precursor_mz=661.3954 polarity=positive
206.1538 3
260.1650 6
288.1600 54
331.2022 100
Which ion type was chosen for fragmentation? [2M+H]+. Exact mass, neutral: 330.1943. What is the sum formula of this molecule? C19H26N2O3. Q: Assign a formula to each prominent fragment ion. 331.2022 C19H27N2O3+; 288.1600 C17H22NO3+; 260.1650 C16H22NO2+. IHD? 8. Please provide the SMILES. CN1CC(C(=O)N2CCC(OCCCc3ccccc3)C2)CC1=O. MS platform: Bruker timsTOF Pro 2. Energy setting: stepped 20/40/60 eV. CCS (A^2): 251.4.
